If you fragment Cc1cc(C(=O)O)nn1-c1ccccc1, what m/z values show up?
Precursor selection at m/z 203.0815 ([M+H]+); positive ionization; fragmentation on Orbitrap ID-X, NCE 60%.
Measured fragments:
77.0384 <4> = C6H5+
89.0384 <39>
95.0490 <11>
103.0541 <15>
105.0446 <2>
115.0416 <10>
116.0494 <26>
117.0572 <3>
118.0649 <2>
128.0494 <3> = C9H6N+
130.0650 <18>
142.0525 <100> = C9H6N2+
155.0603 <7> = C10H7N2+
156.0680 <7> = C10H8N2+
185.0710 <4> = C11H9N2O+
203.0815 <15> = C11H11N2O2+
